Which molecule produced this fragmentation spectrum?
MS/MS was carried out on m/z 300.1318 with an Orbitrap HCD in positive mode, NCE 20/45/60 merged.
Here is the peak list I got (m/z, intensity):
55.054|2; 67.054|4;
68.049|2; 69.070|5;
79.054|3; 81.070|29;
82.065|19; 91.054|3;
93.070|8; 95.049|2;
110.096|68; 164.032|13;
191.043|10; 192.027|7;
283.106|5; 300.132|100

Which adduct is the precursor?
[M+H]+
Which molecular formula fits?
C14H16F3N3O
Write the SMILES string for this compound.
c1cc(C(F)(F)F)cc(C(=O)NC23CCCC2NCC3)n1
Substance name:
N-{octahydrocyclopenta[b]pyrrol-3a-yl}-4-(trifluoromethyl)pyridine-2-carboxamide
